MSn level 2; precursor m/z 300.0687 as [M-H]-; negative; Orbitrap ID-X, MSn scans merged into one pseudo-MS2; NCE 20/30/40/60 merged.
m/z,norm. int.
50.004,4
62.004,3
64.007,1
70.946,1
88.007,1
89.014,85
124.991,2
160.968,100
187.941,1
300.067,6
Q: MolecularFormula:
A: C11H16ClN5OS
Q: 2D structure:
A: CN1CCN(C(=S)NC(=O)c2nn(C)cc2Cl)CC1
